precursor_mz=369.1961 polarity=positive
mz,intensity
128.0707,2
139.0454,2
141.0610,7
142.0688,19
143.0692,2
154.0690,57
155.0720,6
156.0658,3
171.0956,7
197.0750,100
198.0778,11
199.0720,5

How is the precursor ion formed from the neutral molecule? [M+H]+
Which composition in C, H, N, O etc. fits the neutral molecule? C17H28N4O3S
Which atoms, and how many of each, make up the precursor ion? C17H29N4O3S+
Product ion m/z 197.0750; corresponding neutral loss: C8H16N2O2
Write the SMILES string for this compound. CCOC(=O)N1CCC(NC(=O)NCCc2nc(CC)c(C)s2)CC1
Instrument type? Bruker timsTOF Pro 2
CE: 40 eV
Collision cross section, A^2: 197.7
